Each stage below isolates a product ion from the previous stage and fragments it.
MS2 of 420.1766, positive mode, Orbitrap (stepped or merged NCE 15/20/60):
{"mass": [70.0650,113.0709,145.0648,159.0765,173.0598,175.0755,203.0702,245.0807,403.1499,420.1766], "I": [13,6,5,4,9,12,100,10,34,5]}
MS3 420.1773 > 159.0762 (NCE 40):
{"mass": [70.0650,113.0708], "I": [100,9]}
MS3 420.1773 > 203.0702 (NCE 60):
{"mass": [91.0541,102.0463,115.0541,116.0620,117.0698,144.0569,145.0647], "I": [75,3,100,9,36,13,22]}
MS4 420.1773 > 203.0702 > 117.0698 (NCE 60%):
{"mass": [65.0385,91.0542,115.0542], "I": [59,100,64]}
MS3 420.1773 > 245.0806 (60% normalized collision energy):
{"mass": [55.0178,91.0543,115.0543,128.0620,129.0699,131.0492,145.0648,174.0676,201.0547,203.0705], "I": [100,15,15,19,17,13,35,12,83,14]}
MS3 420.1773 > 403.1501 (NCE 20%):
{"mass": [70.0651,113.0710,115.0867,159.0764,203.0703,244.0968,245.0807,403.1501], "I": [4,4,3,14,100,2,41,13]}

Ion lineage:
C20H26N3O7+ -(C14H15NO4)-> C6H11N2O3+
C20H26N3O7+ -(C8H15N3O4)-> C12H11O3+ -(C3H2O3)-> C9H9+
C20H26N3O7+ -(C6H13N3O3)-> C14H13O4+
C20H26N3O7+ -(H3N)-> C20H23N2O7+
1. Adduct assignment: [M+H]+
2. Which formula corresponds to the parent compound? C20H25N3O7
3. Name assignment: EiM08-08815
4. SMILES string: c1(CCC(=O)NC(CCCNC(N)=O)C(=O)O)cc2c(C)cc(=O)oc2cc1OC
